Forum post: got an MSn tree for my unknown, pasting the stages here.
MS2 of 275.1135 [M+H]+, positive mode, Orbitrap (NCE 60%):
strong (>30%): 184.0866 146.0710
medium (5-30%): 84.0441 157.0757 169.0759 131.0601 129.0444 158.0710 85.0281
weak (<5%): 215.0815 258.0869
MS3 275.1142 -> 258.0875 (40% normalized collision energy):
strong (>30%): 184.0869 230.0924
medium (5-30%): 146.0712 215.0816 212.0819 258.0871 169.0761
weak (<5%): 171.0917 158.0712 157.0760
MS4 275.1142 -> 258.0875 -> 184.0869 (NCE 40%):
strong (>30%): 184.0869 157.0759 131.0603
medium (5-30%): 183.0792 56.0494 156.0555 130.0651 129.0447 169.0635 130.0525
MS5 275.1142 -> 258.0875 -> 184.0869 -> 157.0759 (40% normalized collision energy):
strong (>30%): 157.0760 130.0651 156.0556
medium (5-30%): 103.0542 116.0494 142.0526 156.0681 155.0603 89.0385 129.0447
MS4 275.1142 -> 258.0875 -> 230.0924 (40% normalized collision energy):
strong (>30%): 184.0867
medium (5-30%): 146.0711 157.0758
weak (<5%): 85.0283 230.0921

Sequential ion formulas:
C13H15N4O3+ -(H3N)-> C13H12N3O3+ -(C2H2O3)-> C11H10N3+ -(CHN)-> C10H9N2+
C13H15N4O3+ -(H3N)-> C13H12N3O3+ -(CO)-> C12H12N3O2+
{"formula": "C13H14N4O3", "smiles": "NC(=O)CCC(Nc1ncnc2ccccc12)C(=O)O"}
